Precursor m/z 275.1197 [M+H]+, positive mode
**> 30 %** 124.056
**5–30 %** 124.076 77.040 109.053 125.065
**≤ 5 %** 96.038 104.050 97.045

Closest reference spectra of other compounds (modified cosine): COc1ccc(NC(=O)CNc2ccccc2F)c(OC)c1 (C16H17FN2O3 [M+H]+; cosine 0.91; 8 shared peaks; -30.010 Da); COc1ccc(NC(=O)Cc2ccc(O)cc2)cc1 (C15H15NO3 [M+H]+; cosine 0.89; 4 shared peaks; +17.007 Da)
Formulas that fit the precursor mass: C15H15FN2O2 (+2.4 ppm), C9H17F3N2O4 (-5.9 ppm), C7H20ClFN6S (-6.7 ppm); 25 CHNOPSFCl formulas within 10 ppm
Formula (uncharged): C15H15FN2O2
Major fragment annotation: 125.065 C7H8FN+; 124.076 C7H10NO+; 124.056 C7H7FN+
Annotation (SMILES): COc1ccccc1NC(=O)CNc1ccccc1F
Instrument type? Bruker timsTOF Pro 2
CE: 20/40/60 eV combined
CCS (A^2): 162.7
